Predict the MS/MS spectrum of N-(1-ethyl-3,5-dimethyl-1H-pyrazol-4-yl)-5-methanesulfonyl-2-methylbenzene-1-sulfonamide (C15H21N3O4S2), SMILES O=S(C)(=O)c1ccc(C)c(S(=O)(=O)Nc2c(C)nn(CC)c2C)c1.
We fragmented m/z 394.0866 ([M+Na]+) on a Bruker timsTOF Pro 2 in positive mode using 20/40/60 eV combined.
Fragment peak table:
strong (>30%): 138.103 394.083
medium (5-30%): 256.992
weak (<5%): 70.066 110.071 111.027 321.118
Ion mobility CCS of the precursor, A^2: 182.0
